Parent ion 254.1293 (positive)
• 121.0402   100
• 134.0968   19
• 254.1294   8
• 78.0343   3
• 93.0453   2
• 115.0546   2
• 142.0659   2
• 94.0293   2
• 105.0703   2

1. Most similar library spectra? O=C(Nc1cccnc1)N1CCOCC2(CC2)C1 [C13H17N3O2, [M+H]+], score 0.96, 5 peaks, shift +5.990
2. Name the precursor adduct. [M+H]+
3. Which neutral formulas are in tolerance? C15H15N3O (+2.0 ppm), C12H16FN3O2 (-2.5 ppm), C13H20NO2P (-4.5 ppm), C10H15F4N3 (+7.2 ppm), C11H21ClFNO2 (-9.7 ppm); 11 CHNOPSFCl formulas within 10 ppm
4. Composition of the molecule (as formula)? C15H15N3O
5. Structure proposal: O=C(Nc1cccnc1)N1CCc2ccccc2C1
6. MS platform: Bruker timsTOF Pro 2
7. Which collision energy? stepped 20/40/60 eV
8. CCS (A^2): 163.9
